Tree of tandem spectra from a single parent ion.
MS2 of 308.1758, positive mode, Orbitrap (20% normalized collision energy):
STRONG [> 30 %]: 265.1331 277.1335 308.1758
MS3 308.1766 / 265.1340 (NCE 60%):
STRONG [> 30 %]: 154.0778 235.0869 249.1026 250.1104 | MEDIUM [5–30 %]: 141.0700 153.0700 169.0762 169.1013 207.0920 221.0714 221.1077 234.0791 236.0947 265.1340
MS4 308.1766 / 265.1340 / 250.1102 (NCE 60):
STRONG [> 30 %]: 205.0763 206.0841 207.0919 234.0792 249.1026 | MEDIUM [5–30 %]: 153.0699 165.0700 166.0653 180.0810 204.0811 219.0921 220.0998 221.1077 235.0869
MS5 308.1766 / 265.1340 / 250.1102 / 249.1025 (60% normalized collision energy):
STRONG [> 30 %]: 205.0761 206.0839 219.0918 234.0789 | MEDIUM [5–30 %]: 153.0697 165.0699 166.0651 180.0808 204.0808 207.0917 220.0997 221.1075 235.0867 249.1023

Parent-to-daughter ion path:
C19H22N3O+, minus C2H5N gives C17H17N2O+, minus CH3 gives C16H14N2O+, minus H gives C16H13N2O+
Adduct	[M+H]+
Formula	C19H21N3O
Class	Organoheterocyclic compounds / Benzazepines
Name	Alcaftadine
Smiles	CN1CCC(=C2c3ccccc3CCn3c(C=O)cnc32)CC1
